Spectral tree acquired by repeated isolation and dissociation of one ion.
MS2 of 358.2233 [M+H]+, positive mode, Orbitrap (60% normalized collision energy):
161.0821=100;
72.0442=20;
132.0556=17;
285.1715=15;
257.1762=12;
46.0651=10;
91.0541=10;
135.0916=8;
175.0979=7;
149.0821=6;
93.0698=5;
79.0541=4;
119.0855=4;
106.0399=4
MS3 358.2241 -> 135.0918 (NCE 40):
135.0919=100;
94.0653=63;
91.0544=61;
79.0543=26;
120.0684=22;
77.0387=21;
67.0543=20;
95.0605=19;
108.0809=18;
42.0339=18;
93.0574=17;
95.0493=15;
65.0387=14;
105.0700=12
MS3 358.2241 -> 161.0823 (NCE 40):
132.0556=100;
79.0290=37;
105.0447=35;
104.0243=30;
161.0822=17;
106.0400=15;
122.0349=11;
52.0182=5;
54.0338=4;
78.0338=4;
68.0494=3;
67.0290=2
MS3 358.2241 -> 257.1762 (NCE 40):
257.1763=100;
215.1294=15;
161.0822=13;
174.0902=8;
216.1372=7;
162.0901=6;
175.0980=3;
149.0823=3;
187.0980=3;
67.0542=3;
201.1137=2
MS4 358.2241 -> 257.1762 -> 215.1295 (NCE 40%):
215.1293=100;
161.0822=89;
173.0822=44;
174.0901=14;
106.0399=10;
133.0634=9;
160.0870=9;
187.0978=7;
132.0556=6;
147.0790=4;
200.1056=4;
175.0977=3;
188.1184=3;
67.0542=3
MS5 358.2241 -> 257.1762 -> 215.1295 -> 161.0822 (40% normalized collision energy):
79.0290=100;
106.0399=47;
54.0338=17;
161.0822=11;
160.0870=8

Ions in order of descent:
C19H28N5O2+ -(C11H19NO2)-> C8H9N4+
C19H28N5O2+ -(C4H7NO2)-> C15H21N4+ -(C3H6)-> C12H15N4+ -(C4H6)-> C8H9N4+
FORMULA	C19H27N5O2
SMILES	CCc1nc(C#N)cc(N2CCC(C3CCC(C(=O)N(C)C)O3)CC2)n1
